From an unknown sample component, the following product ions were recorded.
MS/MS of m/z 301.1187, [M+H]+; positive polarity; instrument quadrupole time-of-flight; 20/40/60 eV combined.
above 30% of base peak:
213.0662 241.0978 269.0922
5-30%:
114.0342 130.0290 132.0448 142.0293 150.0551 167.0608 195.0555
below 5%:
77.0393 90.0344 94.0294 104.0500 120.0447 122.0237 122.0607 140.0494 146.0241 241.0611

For [M+H]+ the neutral molecule weighs 301.1187 - 1.0073 = 300.1114.
How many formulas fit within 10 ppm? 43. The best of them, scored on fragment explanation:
C9H16N8O2S -0.9 ppm, 92%
C16H16N2O4 +1.4 ppm, 100%
C10H17N6O3P +4.8 ppm, 97%
C9H13FN8O3 +6.5 ppm, 98%
C16H16N2O4 is favoured by the fragmentation data (+1.4 ppm; RDBE 10).
Fragments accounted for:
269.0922 C15H13N2O3+, loss of methanol (CH4O)
241.0978 C14H13N2O2+, loss of C2H4O2
241.0611 C13H9N2O3+, loss of C3H8O
213.0662 C12H9N2O2+, loss of C4H8O2
195.0555 C12H7N2O+, loss of C4H10O3
167.0608 C11H7N2+, loss of C5H10O4
150.0551 C8H8NO2+, loss of C8H9NO2
132.0448 C8H6NO+, loss of C8H11NO3
130.0290 C8H4NO+, loss of C8H13NO3
Each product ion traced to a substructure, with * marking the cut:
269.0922 *C(=O)c1ccccc1NC(=O)c1coc(C2CCC2)n1
241.0978 *c1ccccc1NC(=O)c1coc(C2CCC2)n1
The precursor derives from methyl 2-(2-cyclobutyl-1,3-oxazole-4-amido)benzoate (C16H16N2O4), SMILES COC(=O)c1ccccc1NC(=O)c1coc(C2CCC2)n1.
